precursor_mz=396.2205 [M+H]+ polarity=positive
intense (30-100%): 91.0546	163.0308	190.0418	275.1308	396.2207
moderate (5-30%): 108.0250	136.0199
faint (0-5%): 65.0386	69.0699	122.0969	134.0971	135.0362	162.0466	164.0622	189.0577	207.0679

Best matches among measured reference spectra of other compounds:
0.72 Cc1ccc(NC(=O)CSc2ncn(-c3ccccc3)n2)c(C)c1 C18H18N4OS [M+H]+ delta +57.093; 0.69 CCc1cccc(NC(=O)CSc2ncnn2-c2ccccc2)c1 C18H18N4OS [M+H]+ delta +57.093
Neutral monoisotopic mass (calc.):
395.2121
Elemental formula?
C22H26FN5O
Formula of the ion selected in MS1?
C22H27FN5O+
What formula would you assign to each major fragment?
275.1308 C14H16FN4O+, 190.0418 C9H5FN3O+, 136.0199 C7H3FNO+, 108.0250 C6H3FN+, 91.0546 C7H7+
Which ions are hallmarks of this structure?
91.0546 = benzyl/tropylium
Structure, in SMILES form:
CC(C)C(CN(C)Cc1ccccc1)NC(=O)c1ccc(-n2cncn2)c(F)c1
Structure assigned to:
N-{1-[benzyl(methyl)amino]-3-methylbutan-2-yl}-3-fluoro-4-(1H-1,2,4-triazol-1-yl)benzamide
MS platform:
Bruker timsTOF Pro 2
Energy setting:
stepped 20/40/60 eV
Collision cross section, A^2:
199.7
